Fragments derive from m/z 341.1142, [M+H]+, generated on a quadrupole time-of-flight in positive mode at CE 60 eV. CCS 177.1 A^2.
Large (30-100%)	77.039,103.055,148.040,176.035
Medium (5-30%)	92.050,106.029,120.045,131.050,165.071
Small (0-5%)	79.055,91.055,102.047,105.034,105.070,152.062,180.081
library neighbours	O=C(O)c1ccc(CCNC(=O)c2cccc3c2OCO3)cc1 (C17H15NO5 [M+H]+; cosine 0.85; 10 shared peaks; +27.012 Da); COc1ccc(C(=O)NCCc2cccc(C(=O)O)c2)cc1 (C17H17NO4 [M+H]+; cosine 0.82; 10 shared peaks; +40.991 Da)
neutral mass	340.1059
candidate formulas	C18H16N2O5 (+2.9 ppm), C8H15ClF2N10O (-5.2 ppm), C14H22ClFO6 (-5.8 ppm), C8H18Cl2N10O (+8.0 ppm), C21H18F2S (-8.2 ppm); 84 CHNOPSFCl formulas within 10 ppm
formula	C18H16N2O5
fragments	176.035 C9H6NO3+, 148.040 C8H6NO2+, 131.050 C9H7O+, 103.055 C8H7+, 77.039 C6H5+
smiles	O=C1COc2ccc(C(=O)NCCc3cccc(C(=O)O)c3)cc2N1
